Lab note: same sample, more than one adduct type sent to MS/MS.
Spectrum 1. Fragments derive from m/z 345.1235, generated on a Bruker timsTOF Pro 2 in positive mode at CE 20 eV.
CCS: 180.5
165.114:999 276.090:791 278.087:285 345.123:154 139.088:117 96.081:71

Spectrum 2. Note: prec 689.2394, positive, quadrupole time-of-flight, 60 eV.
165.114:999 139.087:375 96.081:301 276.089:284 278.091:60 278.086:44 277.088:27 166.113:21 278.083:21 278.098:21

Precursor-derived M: 344.1162 from 345.1235 as [M+H]+, 344.1161 from 689.2394 as [2M+H]+.
FORMULA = C16H17ClN6O
FRAGMENTS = from the [2M+H]+ precursor, 276.089 C14H15ClN3O+, 165.114 C8H13N4+, 96.081 C6H10N+
SMILES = Clc1ccccc1-c1nnc(CN2CCCC2Cn2cncn2)o1
